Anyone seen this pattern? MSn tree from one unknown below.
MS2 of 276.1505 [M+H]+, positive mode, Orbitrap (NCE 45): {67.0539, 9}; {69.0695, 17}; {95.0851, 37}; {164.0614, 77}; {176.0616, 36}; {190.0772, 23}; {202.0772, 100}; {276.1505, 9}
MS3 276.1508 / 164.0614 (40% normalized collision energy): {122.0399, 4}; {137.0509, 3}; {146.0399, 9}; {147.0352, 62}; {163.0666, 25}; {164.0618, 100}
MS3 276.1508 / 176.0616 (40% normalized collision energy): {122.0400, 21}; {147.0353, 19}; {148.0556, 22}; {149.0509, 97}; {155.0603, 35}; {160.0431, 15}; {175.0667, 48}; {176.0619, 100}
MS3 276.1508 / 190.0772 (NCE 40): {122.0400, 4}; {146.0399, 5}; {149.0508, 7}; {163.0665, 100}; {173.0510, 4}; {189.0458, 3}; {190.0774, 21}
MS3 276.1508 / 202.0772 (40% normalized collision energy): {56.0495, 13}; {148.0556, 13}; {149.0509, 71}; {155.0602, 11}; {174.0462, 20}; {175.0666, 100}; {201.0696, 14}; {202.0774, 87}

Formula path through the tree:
C15H19FN3O+, minus C7H12O gives C8H7FN3+
C15H19FN3O+, minus C6H12O gives C9H7FN3+
C15H19FN3O+, minus C5H10O gives C10H9FN3+
C15H19FN3O+, minus C4H10O gives C11H9FN3+
formula: C15H18FN3O
name: N-[(5,5-dimethyloxolan-2-yl)methyl]-6-fluoroquinazolin-4-amine
smiles: CC1(C)CCC(CNc2ncnc3ccc(F)cc23)O1
